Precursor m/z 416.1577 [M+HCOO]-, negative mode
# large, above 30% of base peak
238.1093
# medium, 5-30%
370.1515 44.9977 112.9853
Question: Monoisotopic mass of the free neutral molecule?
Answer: 371.1594
Question: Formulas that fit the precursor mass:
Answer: C18H21N5O4 (+0.4 ppm), C11H23F6N5S (+4.5 ppm), C17H26ClN3O4 (-4.5 ppm); 34 CHNOPSFCl formulas within 5 ppm
Question: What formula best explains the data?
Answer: C18H21N5O4
Question: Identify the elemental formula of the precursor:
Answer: C19H22N5O6-
Question: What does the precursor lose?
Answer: CH2O2 (formic acid from the adduct) to 370.1515
Question: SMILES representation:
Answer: OCC1OC(n2cnc3c(NCCc4ccccc4)ncnc32)C(O)C1O
Question: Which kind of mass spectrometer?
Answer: Orbitrap ID-X
Question: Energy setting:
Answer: 15% (normalized)
